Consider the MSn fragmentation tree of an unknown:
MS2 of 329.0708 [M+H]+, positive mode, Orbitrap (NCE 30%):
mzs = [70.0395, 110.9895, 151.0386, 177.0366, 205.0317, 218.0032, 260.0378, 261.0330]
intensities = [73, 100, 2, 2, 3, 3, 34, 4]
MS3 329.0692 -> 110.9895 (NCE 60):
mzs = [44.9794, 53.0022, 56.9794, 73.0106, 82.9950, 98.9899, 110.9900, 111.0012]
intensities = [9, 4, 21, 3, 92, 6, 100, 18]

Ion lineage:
C15H13N4O3S+ -(C10H10N4O2)-> C5H3OS+
FORMULA: C15H12N4O3S
SMILES: COc1cc(C=Nn2cnnc2)ccc1OC(=O)c1cccs1
